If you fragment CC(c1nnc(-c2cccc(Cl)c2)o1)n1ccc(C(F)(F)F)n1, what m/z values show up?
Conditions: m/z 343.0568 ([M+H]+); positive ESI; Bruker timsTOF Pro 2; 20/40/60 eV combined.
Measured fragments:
strong (>30%): 111.000 [C6H4Cl+] 138.995 207.033 [C10H8ClN2O+]
medium (5-30%): 115.055 116.062
weak (<5%): 75.023 [C6H3+] 343.057 [C14H11ClF3N4O+]
CCS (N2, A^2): 176.9
